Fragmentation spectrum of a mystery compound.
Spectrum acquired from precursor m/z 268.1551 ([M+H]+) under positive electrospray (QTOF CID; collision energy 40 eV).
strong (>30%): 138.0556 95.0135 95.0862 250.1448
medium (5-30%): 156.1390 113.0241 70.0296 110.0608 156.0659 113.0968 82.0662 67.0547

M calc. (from [M+H]+): 268.1551 - 1.0073 = 267.1478 Da
Neutral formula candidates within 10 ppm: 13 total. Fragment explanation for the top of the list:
C7H21N7O2S +0.3 ppm, 36%
C14H21NO4 +2.9 ppm, 100%
C12H23F2NOS +3.7 ppm, 48%
C8H22N5O3P +6.7 ppm, 34%
m/z 138.0556 cannot arise from C12H23F2NOS, but from C14H21NO4 it is readily C7H8NO2+.
Formula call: C14H21NO4 | +2.9 ppm | RDBE 5
With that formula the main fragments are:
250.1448 C14H20NO3+, loss of water (H2O)
156.1390 C9H18NO+, loss of C5H4O3
138.0556 C7H8NO2+, loss of C7H14O2
113.0241 C5H5O3+, loss of C9H17NO
95.0862 C7H11+, loss of C7H11NO4
95.0135 C5H3O2+, loss of C9H19NO2
70.0296 C3H4NO+, loss of C11H18O3
These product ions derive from O=C(O)C1CC1C(=O)N1CCOC2(CCCCC2)C1, molecular formula C14H21NO4.
